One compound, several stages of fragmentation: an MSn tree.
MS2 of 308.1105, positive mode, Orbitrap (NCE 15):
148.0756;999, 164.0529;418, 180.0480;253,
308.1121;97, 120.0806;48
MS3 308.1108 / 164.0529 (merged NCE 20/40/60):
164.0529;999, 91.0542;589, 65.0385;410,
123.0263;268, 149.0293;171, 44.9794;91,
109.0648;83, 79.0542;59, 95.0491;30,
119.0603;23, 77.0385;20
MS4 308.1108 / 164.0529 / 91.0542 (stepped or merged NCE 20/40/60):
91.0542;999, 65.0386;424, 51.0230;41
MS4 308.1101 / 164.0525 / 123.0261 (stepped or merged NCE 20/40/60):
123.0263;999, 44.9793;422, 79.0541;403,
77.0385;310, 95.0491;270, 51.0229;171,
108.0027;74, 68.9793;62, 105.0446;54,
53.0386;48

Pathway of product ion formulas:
C19H18NOS+, minus C10H8O gives C9H10NS+, minus C2H3NS gives C7H7+
C19H18NOS+, minus C10H8O gives C9H10NS+, minus C2H3N gives C7H7S+
Give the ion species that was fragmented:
[M+H]+
Elemental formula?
C19H17NOS
Which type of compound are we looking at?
Benzenoids > Naphthalenes
Putative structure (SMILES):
Cc1cccc(N(C)C(=S)Oc2ccc3ccccc3c2)c1
What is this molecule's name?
tolnaftate
